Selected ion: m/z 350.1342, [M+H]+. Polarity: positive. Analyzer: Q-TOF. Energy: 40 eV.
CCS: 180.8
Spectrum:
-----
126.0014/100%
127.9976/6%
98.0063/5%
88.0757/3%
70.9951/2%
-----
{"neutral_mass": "349.1260", "precursor_ion": "C17H21FN3O2S+", "fragments": "126.0014 C5H4NOS+; 98.0063 C4H4NS+", "formula": "C17H20FN3O2S", "rdbe": "9", "groups": "amide, tertiary amine, benzene ring, morpholine, thiazole, aryl fluoride", "smiles": "Cc1ncsc1C(=O)NCC(c1ccc(F)cc1)N1CCOCC1"}
